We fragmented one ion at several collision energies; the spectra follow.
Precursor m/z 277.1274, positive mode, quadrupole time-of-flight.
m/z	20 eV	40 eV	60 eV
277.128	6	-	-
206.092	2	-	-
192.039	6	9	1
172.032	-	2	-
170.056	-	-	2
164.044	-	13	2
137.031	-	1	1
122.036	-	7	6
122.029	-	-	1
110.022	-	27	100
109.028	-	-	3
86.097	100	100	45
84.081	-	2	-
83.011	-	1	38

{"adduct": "[M+H]+", "fragments": "164.044 C5H5F3N3+; 86.097 C5H12N+; 83.011 C2H2F3+", "formula": "C11H15F3N4O", "smiles": "CCN(C(=O)Nc1cnn(CC(F)(F)F)c1)C1CC1"}
